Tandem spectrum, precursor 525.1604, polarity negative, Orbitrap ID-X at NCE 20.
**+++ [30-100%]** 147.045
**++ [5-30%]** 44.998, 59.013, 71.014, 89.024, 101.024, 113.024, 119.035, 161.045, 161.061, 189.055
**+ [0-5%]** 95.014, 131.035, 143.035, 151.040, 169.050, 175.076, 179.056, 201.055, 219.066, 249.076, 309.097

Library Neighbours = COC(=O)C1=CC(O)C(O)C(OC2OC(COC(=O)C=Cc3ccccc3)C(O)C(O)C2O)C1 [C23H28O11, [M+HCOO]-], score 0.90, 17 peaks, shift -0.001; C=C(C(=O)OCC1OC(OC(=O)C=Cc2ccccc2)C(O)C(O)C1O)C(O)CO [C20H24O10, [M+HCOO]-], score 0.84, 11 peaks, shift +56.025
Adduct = [M+HCOO]-
Candidate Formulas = C14H27F3N6O7S (+1.7 ppm), C23H28O11 (-2.0 ppm), C21H27F3O9 (+3.1 ppm), C21H27ClFN6O2P (+3.4 ppm); 175 CHNOPSFCl formulas within 5 ppm
Formula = C23H28O11
Fragments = 189.055 C11H9O3-, 161.061 C10H9O2-, 161.045 C6H9O5-, 147.045 C9H7O2-, 119.035 C4H7O4-, 113.024 C5H5O3-, 101.024 C4H5O3-, 89.024 C3H5O3-
Groups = ester, alcohol, methoxy, glycoside, benzene ring
Smiles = c1ccc(C=CC(=O)OC2C(OC3CC(C(=O)OC)=CC(O)C3O)OC(CO)C(O)C2O)cc1
